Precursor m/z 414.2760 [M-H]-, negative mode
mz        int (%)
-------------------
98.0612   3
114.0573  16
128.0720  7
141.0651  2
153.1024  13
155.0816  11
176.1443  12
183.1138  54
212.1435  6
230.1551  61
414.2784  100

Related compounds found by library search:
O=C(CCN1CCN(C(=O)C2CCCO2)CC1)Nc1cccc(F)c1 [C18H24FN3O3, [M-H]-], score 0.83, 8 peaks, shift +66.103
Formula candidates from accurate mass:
C24H37N3O3 (-0.5 ppm), C17H34FN9O2 (+3.2 ppm), C14H38FN9O2S (-4.9 ppm), C20H33N9O (+5.9 ppm); 33 CHNOPSFCl formulas within 10 ppm
Best-fit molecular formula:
C24H37N3O3
Structure, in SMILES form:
CC(C)c1cccc(C(C)C)c1NC(=O)CCN1CCN(C(=O)C2CCCO2)CC1
Instrument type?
Bruker timsTOF Pro 2
Collision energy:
40 eV
Collision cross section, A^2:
212.4
